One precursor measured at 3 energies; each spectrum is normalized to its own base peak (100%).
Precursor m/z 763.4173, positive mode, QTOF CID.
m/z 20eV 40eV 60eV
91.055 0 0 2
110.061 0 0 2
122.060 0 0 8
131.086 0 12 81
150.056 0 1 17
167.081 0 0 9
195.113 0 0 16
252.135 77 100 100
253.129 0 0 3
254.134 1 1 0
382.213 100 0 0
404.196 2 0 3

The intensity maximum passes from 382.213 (C22H28N3O3+) at low energy to 252.135 (C12H18N3O3+) at high energy.
1. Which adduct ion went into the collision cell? [2M+H]+
2. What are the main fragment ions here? 382.213 C22H28N3O3+, 252.135 C12H18N3O3+, 195.113 C10H15N2O2+, 150.056 C8H8NO2+, 131.086 C10H11+
3. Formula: C22H27N3O3
4. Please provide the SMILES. CCCNC(=O)Nc1cccc(OCC(=O)NC2CCCc3ccccc32)c1
